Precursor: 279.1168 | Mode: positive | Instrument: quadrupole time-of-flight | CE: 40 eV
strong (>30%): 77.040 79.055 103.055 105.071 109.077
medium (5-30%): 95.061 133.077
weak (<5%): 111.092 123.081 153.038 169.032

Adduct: [M+H]+
Neutral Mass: 278.1089
Precursor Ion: C14H19N2O2S+
Diagnostic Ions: 77.040 = phenyl
Formula: C14H18N2O2S
Groups: benzene ring; imidazole
Smiles: CCc1ccc(S(=O)(=O)n2cc(C)nc2CC)cc1
